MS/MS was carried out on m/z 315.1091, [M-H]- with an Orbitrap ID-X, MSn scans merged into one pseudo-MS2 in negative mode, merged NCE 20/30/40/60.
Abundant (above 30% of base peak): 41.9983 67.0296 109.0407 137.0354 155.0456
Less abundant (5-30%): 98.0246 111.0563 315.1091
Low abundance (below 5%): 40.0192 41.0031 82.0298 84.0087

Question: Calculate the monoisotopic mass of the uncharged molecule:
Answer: 316.1172
Question: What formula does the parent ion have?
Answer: C15H15N4O4-
Question: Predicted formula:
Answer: C15H16N4O4
Question: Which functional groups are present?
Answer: amide, imide, furan, pyrazole
Question: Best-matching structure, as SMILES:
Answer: O=C(CN1C(=O)CCC1=O)NCC(c1ccco1)n1cccn1
